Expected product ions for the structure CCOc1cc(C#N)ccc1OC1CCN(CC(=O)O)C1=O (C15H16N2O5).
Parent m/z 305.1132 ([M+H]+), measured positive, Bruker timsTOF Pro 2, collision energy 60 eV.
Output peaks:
**Dominant (> 30 %)** 88.0402,98.0606
**Intermediate (5–30 %)** 68.0497,69.0339,69.0584,70.0671,90.0340,96.0444,97.0530,103.0554,128.0499,136.0377,146.0257,148.0385
**Minor (≤ 5 %)** 77.0396,91.0425,116.0518,134.0245,135.0334,162.0573
